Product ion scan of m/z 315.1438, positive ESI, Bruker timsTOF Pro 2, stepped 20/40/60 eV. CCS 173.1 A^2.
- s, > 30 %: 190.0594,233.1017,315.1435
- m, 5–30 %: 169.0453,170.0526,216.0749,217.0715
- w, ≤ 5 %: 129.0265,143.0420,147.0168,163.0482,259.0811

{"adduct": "[M+H]+", "formula": "C14H17F3N4O", "smiles": "C=CCCC(=O)N1CCN(c2nccc(C(F)(F)F)n2)CC1"}
